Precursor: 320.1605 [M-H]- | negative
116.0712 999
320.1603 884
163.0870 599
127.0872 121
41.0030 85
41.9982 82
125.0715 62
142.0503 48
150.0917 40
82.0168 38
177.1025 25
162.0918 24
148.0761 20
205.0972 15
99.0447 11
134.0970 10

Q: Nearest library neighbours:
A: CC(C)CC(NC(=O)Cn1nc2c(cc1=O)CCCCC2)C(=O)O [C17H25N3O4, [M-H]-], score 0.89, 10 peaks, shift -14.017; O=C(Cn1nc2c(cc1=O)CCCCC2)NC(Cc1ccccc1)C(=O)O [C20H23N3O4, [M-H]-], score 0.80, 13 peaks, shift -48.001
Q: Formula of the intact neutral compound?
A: C16H23N3O4
Q: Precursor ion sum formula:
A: C16H22N3O4-
Q: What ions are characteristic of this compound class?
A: 41.9982 = cyanate
Q: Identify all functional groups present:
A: carboxylic acid, amide
Q: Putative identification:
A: 3-Methyl-2-(2-(3-oxo-2H,3H,5H,6H,7H,8H,9H-cyclohepta(C)pyridazin-2-YL)acetamido)butanoic acid
Q: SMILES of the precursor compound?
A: CC(C)C(NC(=O)Cn1nc2c(cc1=O)CCCCC2)C(=O)O
Q: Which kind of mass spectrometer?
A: Orbitrap ID-X, MSn scans merged into one pseudo-MS2
Q: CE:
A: merged NCE 20/40/45/60
